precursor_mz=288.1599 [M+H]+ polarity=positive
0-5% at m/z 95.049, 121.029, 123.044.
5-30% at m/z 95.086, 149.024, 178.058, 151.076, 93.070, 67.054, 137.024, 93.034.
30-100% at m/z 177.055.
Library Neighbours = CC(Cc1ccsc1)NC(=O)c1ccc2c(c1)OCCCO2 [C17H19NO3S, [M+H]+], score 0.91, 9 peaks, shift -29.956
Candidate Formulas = C9H23ClFN5O2 (+0.7 ppm), C17H21NO3 (+1.7 ppm), C12H22ClN5O (+4.7 ppm), C11H23F2NO5 (-6.3 ppm); 15 CHNOPSFCl formulas within 10 ppm
Formula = C17H21NO3
Fragments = 177.055 C10H9O3+; 149.024 C8H5O3+; 95.086 C7H11+
Smiles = O=C(NCC1CC=CCC1)c1ccc2c(c1)OCCCO2
Instrument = Bruker timsTOF Pro 2
Collision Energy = 40 eV
Ccs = 171.8
